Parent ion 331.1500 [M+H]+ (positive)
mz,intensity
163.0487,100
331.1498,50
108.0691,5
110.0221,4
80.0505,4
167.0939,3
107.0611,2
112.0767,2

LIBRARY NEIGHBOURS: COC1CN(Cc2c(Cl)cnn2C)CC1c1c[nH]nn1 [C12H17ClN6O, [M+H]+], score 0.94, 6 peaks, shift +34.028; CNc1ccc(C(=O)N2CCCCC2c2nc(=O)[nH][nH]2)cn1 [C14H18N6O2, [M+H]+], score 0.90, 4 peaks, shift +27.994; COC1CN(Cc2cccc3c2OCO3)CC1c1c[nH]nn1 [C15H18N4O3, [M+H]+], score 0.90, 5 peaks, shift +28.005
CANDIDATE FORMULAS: C20H20F2O2 (-1.3 ppm), C13H17F3N6O (+3.4 ppm), C23H22S (-4.5 ppm), C14H25ClF2O4 (+5.4 ppm), C13H27ClO7 (-5.5 ppm); 57 CHNOPSFCl formulas within 10 ppm
FORMULA: C13H17F3N6O
PRECURSOR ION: C13H18F3N6O+
FRAGMENTS: 167.0939 C7H11N4O+, 163.0487 C6H6F3N2+
SMILES: FC(F)(F)c1cc(CN2CC(OC)C(c3c[nH]nn3)C2)n(C)n1
INSTRUMENT: Bruker timsTOF Pro 2
COLLISION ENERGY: stepped 20/40/60 eV
CCS: 175.9
